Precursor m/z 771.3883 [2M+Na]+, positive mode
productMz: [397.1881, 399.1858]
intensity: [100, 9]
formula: C16H30N4O4S
precursor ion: C32H60N8NaO8S2+
instrument: Bruker timsTOF Pro 2
collision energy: 20/40/60 eV combined
ccs: 267.5
